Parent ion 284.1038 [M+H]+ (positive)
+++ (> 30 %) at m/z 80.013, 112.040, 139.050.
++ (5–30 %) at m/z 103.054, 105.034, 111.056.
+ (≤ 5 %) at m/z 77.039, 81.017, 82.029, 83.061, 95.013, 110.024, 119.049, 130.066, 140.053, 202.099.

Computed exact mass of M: 283.0957. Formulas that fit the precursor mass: C15H13N3O3 (+2.9 ppm), C13H15F2N3S (+3.7 ppm), C11H17F3NO2P (+5.7 ppm), C7H18ClN7OS (-5.9 ppm), C10H19F2N3S2 (-8.2 ppm); 29 CHNOPSFCl formulas within 10 ppm. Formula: C15H13N3O3. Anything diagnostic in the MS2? 77.039 = phenyl. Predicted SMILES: COc1ccc(=O)n(Cc2cc(-c3ccccc3)on2)n1. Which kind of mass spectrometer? Bruker timsTOF Pro 2. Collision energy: 40 eV. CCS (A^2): 162.2.
